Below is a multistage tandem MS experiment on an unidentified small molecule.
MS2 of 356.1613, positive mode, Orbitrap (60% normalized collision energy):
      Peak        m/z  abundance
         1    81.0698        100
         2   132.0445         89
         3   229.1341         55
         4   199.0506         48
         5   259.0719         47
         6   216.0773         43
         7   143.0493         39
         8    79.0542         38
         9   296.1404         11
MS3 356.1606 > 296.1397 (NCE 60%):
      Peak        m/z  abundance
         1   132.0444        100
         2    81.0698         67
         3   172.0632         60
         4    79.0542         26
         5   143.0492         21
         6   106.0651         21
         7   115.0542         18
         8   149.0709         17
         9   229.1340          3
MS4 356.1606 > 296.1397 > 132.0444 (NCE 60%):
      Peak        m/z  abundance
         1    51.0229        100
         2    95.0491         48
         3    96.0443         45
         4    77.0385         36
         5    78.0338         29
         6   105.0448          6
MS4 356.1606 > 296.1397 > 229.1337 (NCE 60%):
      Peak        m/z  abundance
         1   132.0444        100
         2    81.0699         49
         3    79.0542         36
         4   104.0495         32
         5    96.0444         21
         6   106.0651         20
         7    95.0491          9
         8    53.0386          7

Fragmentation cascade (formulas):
C19H22N3O4+ -(C2H4O2)-> C17H18N3O2+
Q: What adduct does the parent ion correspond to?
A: [M+H]+
Q: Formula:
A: C19H21N3O4
Q: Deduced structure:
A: COC(=O)Cc1cc(=O)n(-c2ccc(C(=O)N3C4CCC3CC4)cc2)[nH]1
